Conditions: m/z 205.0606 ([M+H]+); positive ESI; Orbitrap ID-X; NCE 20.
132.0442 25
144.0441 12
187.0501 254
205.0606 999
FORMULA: C10H8N2O3
SMILES: O=C(O)C1=NNC(=O)C1c1ccccc1
